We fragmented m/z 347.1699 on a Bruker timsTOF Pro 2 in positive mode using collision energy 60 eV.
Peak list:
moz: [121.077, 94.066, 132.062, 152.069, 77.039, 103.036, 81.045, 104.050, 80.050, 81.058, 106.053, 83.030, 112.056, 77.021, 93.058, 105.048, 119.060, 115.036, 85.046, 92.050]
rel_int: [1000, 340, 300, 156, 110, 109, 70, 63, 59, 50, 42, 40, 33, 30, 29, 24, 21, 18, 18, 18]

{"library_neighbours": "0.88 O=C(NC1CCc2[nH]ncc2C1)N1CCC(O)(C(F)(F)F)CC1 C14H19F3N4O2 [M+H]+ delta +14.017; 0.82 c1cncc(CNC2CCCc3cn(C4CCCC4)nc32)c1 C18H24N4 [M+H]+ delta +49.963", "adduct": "[M+H]+", "neutral_mass": "346.1617", "formula": "C15H21F3N4O2", "fragments": "152.069 C6H9F3N+; 132.062 C6H8F2N+; 121.077 C7H9N2+; 103.036 C5H5F2+; 77.021 C3H3F2+", "smiles": "COC1(C(F)(F)F)CCN(C(=O)NC2CCCc3cn[nH]c32)CC1"}
